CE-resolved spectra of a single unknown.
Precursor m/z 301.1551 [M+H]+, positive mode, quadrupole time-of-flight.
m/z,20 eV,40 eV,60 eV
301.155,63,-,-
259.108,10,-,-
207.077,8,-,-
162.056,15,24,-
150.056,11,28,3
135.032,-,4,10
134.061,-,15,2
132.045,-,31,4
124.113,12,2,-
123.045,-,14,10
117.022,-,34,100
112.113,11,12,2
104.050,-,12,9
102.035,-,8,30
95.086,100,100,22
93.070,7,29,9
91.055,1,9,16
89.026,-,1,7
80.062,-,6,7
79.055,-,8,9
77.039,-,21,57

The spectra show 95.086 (C7H11+) as the strongest signal at low energy, with 117.022 (C7H3NO+) taking its place at high energy.
FRAGMENTS	162.056 C9H8NO2+, 150.056 C8H8NO2+, 135.032 C7H5NO2+, 134.061 C8H8NO+, 132.045 C8H6NO+, 124.113 C8H14N+, 123.045 C7H7O2+, 117.022 C7H3NO+
FORMULA	C17H20N2O3
SMILES	COc1cc(OCC(=O)NC(C2CC2)C2CC2)ccc1C#N
